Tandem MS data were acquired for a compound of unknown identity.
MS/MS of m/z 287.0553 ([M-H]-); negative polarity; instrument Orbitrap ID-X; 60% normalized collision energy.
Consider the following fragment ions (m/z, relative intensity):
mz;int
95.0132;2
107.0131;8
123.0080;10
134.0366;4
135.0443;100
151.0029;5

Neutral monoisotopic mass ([M-H]-): 287.0553 + 1.0073 = 288.0626 Da
25 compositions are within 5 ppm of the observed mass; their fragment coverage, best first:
C10H13ClN4O4 +0.2 ppm, 100%
C9H13N4O5P +0.8 ppm, 100%
C13H14F2O3S -2.1 ppm, 100%
C15H12O6 -2.8 ppm, 100%
Tie-break: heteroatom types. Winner C15H12O6 (-2.8 ppm, RDBE 10); runner-up C10H13ClN4O4 needs more element kinds.
Explained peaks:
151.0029 C7H3O4-, loss of C8H8O2
135.0443 C8H7O2-, loss of C7H4O4
134.0366 C8H6O2-, loss of C7H5O4
123.0080 C6H3O3-, loss of C9H8O3
107.0131 C6H3O2-, loss of C9H8O4
Annotation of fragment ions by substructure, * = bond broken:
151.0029 *Oc1c(C(*)=O)ccc(O)c1O
135.0443 *CC(*)c1ccc(O)c(O)c1
134.0366 *CC(*)c1ccc(O)c(O)c1
123.0080 *Oc1c(*)ccc(O)c1O
So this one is Isookanin, C15H12O6, with SMILES O=C1CC(c2ccc(O)c(O)c2)Oc2c1ccc(O)c2O.
Natural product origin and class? Shikimates and Phenylpropanoids > Flavonoids > Flavanones
